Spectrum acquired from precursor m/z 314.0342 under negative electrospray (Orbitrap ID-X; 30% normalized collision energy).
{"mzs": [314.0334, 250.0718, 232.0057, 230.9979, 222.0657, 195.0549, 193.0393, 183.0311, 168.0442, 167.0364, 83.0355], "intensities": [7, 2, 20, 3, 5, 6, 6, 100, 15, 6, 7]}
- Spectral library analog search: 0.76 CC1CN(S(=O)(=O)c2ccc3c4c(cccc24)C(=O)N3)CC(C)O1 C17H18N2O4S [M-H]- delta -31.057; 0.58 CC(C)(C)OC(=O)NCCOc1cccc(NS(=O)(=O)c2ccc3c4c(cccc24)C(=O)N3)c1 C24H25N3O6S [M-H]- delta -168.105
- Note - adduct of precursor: [M-H]-
- State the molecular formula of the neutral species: C13H9N5O3S
- Can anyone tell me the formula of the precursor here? C13H8N5O3S-
- Best-matching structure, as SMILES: O=C1Nc2ccc(S(=O)(=O)Nc3ncn[nH]3)c3cccc1c23
